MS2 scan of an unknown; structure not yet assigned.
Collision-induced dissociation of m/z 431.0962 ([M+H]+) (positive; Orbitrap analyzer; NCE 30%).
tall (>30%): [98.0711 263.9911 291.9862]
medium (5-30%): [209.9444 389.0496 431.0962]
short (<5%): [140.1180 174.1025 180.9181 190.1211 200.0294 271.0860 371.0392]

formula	C17H23ClN4O3S2
smiles	C1CN(S(=O)(=O)c2ccc(Cl)s2)CCC1C(=O)Nc1cc(C)nn1C(C)C
